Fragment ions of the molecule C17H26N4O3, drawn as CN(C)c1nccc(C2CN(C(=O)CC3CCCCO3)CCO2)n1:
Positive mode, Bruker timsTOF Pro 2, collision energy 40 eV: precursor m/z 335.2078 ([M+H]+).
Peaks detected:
         M/Z           RA
-------------------------
    209.1407         1000
    138.1031          558
    166.0981          531
     85.0655          382
    154.0981          157
     86.0622          137
    170.1186          128
    124.0877           87
Ion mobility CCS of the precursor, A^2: 178.5
